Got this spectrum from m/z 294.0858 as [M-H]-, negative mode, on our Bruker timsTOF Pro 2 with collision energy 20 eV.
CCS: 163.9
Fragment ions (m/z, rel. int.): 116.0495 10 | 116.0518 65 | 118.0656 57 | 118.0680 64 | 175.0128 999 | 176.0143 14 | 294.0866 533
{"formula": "C14H12F3N3O", "smiles": "C1CN(C(=O)Cn2ccc(C(F)(F)F)n2)c2ccccc21"}
